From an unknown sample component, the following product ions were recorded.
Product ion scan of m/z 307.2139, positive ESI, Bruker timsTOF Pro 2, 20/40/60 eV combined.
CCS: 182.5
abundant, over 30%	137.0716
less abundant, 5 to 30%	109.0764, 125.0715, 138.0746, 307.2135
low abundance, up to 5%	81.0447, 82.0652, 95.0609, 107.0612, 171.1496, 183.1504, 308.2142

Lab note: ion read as [M+H]+, so M = 307.2139 - 1.0073 = 306.2066 Da.
12 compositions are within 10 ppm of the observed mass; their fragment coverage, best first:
C16H26N4O2 +3.4 ppm, 92%
C9H23FN10O +8.5 ppm, 19%
C9H26N10S +1.2 ppm, 10%
C21H26N2 -9.7 ppm, 10%
Unlike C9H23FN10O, C16H26N4O2 can explain m/z 183.1504, namely as C10H19N2O+.
Best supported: C16H26N4O2, mass error +3.4 ppm, RDBE 6.
Product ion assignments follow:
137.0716 C7H9N2O+, loss of C9H18N2O
125.0715 C6H9N2O+, loss of C10H18N2O
109.0764 C6H9N2+, loss of C10H18N2O2
81.0447 C4H5N2+, loss of C12H22N2O2
Hence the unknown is CC(C)(C)C(=O)N1CCN(Cc2cnc3n2CCOC3)CC1, corresponding to C16H26N4O2.
